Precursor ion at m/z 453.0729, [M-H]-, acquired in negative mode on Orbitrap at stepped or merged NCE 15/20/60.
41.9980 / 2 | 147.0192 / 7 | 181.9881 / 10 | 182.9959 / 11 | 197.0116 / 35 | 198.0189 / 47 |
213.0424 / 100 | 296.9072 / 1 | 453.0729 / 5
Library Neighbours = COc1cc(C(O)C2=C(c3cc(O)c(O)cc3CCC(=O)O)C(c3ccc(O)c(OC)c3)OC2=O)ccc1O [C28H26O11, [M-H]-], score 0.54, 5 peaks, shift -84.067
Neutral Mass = 454.0811
Formula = C19H20Cl2N4O5
Fragments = 213.0424 C10H5N4O2-; 197.0116 C8H6ClN2O2-
Groups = methoxy; urea; benzene ring; aryl chloride
Smiles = COc1cc(C=NNC(=O)NN=Cc2cc(Cl)c(OC)c(OC)c2)cc(Cl)c1OC
